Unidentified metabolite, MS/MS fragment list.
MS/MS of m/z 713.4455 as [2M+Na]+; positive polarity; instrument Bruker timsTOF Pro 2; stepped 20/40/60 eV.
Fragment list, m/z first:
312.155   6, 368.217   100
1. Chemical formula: C17H27N7O
2. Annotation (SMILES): COC1CC(c2nc(C3CC3)n[nH]2)N(Cc2cn(C(C)(C)C)nn2)C1
